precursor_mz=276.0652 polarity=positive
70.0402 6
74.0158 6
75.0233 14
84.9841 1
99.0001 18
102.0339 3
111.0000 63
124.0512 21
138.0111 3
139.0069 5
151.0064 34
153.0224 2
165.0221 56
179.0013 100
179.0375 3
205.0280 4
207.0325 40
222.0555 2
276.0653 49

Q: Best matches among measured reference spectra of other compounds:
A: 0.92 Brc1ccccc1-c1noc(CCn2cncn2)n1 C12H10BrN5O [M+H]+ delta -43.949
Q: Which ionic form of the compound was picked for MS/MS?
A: [M+H]+
Q: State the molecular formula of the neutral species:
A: C12H10ClN5O
Q: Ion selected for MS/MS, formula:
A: C12H11ClN5O+
Q: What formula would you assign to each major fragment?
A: 207.0325 C10H8ClN2O+, 179.0013 C8H4ClN2O+, 165.0221 C8H6ClN2+, 151.0064 C7H4ClN2+, 111.0000 C6H4Cl+, 75.0233 C6H3+, 74.0158 C6H2+, 70.0402 C2H4N3+
Q: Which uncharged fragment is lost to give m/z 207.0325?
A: C2H3N3
Q: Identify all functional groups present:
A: benzene ring, aryl chloride
Q: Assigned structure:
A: Clc1ccccc1-c1noc(CCn2cncn2)n1
Q: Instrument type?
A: Bruker timsTOF Pro 2
Q: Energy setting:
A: stepped 20/40/60 eV
Q: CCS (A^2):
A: 161.0
